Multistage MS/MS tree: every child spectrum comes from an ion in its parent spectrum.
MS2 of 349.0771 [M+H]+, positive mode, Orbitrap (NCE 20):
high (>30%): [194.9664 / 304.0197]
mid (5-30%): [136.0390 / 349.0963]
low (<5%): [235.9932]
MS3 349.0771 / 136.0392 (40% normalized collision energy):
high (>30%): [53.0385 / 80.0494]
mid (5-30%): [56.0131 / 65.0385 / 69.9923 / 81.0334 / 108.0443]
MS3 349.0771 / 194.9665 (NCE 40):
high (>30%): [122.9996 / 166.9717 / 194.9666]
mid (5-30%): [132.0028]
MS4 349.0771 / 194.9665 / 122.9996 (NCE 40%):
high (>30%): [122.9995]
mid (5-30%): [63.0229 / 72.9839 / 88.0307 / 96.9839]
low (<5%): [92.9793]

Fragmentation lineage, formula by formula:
C17H18ClN2O2S+, minus C10H12ClNS gives C7H6NO2+
C17H18ClN2O2S+, minus C8H14N2O gives C9H4ClOS+
- Assigned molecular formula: C17H17ClN2O2S
- Structure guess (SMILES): CN(C)C(CNC(=O)c1sc2ccccc2c1Cl)c1ccco1
